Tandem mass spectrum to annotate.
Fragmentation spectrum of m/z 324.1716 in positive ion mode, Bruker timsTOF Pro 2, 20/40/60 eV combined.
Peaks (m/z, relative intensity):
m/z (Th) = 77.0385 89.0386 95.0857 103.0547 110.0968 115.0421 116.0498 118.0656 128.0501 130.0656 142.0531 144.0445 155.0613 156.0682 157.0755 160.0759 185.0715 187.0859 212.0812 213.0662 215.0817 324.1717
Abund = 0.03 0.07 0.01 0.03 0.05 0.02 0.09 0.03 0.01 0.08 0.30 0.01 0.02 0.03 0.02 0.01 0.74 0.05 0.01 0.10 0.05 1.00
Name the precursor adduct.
[M+H]+
Determine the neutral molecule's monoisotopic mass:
323.1634
Any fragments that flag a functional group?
77.0385 = phenyl
Deduce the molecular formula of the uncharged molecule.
C19H21N3O2
Q: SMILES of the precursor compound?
n1(-c2ccccc2)nc(C(=O)N2CC3CCCC3C2)c(=O)cc1C
